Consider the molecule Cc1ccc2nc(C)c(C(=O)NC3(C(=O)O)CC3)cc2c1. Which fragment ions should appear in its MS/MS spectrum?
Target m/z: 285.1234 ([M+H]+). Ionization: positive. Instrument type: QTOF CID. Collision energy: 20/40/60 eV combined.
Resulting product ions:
(285.124,100)
(157.090,72)
(156.082,54)
(239.119,30)
(184.077,17)
(141.058,12)
(186.093,11)
(212.095,11)
(129.070,11)
(211.088,9)
(128.062,8)
(142.066,7)
(241.134,6)
(115.055,5)
(267.114,5)
(183.093,3)
CCS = 168.3
